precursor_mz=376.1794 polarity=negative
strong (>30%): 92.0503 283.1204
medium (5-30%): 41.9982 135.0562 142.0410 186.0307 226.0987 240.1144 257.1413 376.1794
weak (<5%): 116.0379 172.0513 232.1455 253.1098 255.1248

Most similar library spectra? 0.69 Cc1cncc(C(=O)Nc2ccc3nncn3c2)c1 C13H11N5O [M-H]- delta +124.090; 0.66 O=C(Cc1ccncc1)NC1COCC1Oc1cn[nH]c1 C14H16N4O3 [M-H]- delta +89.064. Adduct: [M-H]-. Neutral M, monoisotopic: 377.1852. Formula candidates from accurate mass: C19H28N3O3P (-0.4 ppm), C20H28ClN3O2 (-0.9 ppm), C13H28ClN9S (-2.7 ppm), C15H31ClF3N3S (-3.3 ppm), C21H23N5O2 (+4.0 ppm); 27 CHNOPSFCl formulas within 5 ppm. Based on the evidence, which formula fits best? C21H23N5O2. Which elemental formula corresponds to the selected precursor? C21H22N5O2-. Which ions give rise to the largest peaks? 240.1144 C14H14N3O-; 226.0987 C13H12N3O-; 142.0410 C8H4N3-; 135.0562 C7H7N2O-; 92.0503 C6H6N-. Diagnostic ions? 41.9982 = cyanate. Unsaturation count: 13. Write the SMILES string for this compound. O=C(c1ccc2nc[nH]c2c1)N1CCC(Cn2nc3c(cc2=O)CCC3)CC1. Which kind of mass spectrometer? Orbitrap ID-X. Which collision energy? 60% (normalized).
